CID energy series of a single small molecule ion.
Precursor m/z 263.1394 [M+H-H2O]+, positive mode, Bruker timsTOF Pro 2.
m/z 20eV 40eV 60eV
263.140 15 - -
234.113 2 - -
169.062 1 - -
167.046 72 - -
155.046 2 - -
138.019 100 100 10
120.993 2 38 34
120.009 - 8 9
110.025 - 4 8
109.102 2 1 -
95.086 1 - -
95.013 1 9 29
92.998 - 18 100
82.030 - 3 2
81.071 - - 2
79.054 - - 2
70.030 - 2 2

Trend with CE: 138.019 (C6H4NO3+) dominant early, 92.998 (C5HO2+) dominant late.
FRAGMENTS	167.046 C7H7N2O3+; 138.019 C6H4NO3+; 120.993 C6HO3+; 95.013 C5H3O2+; 92.998 C5HO2+
FORMULA	C14H20N2O4
SMILES	CC1(C)CCCC1(O)CNC(=O)c1cc(C(N)=O)co1
